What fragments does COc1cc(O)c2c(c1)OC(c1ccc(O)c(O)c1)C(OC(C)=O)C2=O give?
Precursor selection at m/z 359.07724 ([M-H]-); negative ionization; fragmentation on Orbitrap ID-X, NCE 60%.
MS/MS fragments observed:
Big peaks at m/z 65.00302 [C4HO-] 121.02935 [C7H5O2-] 123.04503 [C7H7O2-] 124.01640 [C6H4O3-] 139.03990 [C7H7O3-] 165.01909 [C8H5O4-] 167.03477 [C8H7O4-] 175.03973 [C10H7O3-] 178.99828.
Mid-size peaks at m/z 97.02930 [C5H5O2-] 149.02423 [C8H5O3-] 151.00345 [C7H3O4-] 152.01137 [C7H4O4-] 166.02695 [C8H6O4-] 227.03422 [C13H7O4-] 256.03674 [C14H8O5-].
